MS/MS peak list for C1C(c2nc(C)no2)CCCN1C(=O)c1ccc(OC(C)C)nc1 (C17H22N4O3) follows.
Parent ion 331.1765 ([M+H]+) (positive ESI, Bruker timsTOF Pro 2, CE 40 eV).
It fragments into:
(94.030,9) [C5H4NO+];
(122.024,100) [C6H4NO2+];
(139.088,15) [C7H11N2O+];
(168.114,34) [C8H14N3O+]
Collision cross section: 181.8
